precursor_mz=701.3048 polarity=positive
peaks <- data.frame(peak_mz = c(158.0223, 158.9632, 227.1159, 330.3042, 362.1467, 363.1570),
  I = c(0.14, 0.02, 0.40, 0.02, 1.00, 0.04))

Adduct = [2M+Na]+
Formula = C19H21N3O3
Fragments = 362.1467 C19H21N3NaO3+; 227.1159 C12H16N2NaO+; 158.0223 C7H5NNaO2+
Rdbe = 11
Smiles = Cc1ccc(C(=O)NC(CN2CCCC2=O)c2ccccc2)c(=O)[nH]1
Instrument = Bruker timsTOF Pro 2
Collision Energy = 60 eV
Ccs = 261.9
